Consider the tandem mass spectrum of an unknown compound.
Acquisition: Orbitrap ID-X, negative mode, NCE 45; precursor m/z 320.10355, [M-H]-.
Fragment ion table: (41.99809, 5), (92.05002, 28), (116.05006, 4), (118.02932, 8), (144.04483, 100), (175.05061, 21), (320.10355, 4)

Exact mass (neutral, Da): 321.1113. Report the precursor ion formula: C18H14N3O3-. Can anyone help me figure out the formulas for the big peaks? 175.05061 C9H7N2O2-, 144.04483 C9H6NO-, 118.02932 C7H4NO-, 116.05006 C8H6N-, 92.05002 C6H6N-, 41.99809 CNO-. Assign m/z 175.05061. C9H7N2O2-. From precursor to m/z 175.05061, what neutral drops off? C9H7NO. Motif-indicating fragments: 41.99809 = cyanate. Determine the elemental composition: C18H15N3O3. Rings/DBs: 13. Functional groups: amide; benzene ring; pyridine. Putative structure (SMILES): CNC(=O)c1cccc(NC(=O)c2cc3ccccc3[nH]c2=O)c1.
